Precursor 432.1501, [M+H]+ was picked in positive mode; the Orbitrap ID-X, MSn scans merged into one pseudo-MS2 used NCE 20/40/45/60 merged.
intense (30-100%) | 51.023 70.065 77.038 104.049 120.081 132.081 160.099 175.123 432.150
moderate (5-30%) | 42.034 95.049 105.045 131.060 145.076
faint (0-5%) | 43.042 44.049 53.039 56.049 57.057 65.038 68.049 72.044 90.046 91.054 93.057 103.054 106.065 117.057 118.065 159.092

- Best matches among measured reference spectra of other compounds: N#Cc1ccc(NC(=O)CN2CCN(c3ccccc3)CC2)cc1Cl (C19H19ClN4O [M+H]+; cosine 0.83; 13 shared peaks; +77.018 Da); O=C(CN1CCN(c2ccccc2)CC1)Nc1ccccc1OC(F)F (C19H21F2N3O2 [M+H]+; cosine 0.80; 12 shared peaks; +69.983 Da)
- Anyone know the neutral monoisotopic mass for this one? 431.1432
- Neutral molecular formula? C20H19F6N3O
- Which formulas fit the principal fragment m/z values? 175.123 C11H15N2+, 132.081 C9H10N+, 104.049 C7H6N+, 77.038 C6H5+, 70.065 C4H8N+
- Which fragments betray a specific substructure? 77.038 = phenyl
- 2D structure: O=C(CN1CCN(c2ccccc2)CC1)Nc1cc(C(F)(F)F)cc(C(F)(F)F)c1
